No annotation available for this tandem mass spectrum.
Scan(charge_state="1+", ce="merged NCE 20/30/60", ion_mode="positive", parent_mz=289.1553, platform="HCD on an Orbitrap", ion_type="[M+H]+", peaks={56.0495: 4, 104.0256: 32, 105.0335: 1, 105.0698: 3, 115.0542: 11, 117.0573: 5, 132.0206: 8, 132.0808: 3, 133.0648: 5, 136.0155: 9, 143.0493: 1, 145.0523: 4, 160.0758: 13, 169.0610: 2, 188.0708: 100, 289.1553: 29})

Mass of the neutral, [M+H]+ basis: 289.1553 - 1.0073 = 288.1480 Da
Note: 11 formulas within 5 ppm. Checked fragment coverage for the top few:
C9H20N8OS -0.2 ppm, 26%
C8H22ClFN6O2 +1.2 ppm, 51%
C7H22FN6O3P +1.8 ppm, 70%
C16H20N2O3 +2.2 ppm, 100%
Fragment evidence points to C16H20N2O3; deviation +2.2 ppm, 8 rings plus double bonds.
Subformula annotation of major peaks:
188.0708 C11H10NO2+, loss of C5H11NO
160.0758 C10H10NO+, loss of C6H11NO2
145.0523 C9H7NO+, loss of C7H14NO2
132.0808 C9H10N+, loss of C7H11NO3
132.0206 C8H4O2+, loss of C8H17N2O
117.0573 C8H7N+, loss of C8H14NO3
104.0256 C7H4O+, loss of C9H17N2O2
56.0495 C3H6N+, loss of C13H15NO3
Give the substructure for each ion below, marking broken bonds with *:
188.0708 *C(=O)c1ccc(C(=O)NC2CC2)cc1
160.0758 *c1ccc(C(=O)NC2CC2)cc1
132.0206 *C(=O)c1ccc(C(*)=O)cc1
56.0495 *NC1CC1
Hence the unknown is COC1CCN(C(=O)c2ccc(C(=O)NC3CC3)cc2)C1, corresponding to C16H20N2O3.
